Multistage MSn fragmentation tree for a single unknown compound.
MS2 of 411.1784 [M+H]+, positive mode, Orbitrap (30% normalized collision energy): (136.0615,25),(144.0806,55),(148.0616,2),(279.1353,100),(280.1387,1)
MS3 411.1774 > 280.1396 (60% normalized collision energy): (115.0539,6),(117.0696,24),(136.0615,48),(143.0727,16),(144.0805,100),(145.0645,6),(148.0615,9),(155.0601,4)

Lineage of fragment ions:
C20H23N6O4+ -(C8H5NO)-> C12H18N5O3+
Which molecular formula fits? C20H22N6O4
Give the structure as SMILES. OCC1OC(n2cnc3c(NCCc4c[nH]c5ccccc45)ncnc32)C(O)C1O
Name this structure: A2AR-agonist-1
